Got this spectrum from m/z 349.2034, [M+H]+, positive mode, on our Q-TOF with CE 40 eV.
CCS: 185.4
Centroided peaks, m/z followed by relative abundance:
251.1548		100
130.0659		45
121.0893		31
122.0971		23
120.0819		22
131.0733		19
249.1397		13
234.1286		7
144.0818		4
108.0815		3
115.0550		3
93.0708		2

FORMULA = C21H24N4O
SMILES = c1c(C)cc(C)nc1CN1Cc2ccccc2CC1c1nnc(CC)o1
